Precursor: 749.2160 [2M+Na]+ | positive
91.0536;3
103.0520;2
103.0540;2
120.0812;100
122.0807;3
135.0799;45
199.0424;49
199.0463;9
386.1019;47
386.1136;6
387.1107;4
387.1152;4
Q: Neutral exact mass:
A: 363.1140
Q: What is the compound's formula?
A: C18H21NO5S
Q: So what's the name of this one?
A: (2S)-2-(4-methoxy-2,5-dimethylbenzenesulfonamido)-3-phenylpropanoic acid
Q: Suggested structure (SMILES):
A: COc1cc(C)c(S(=O)(=O)NC(Cc2ccccc2)C(=O)O)cc1C
Q: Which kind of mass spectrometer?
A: Bruker timsTOF Pro 2
Q: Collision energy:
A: 60 eV
Q: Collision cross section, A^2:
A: 267.6
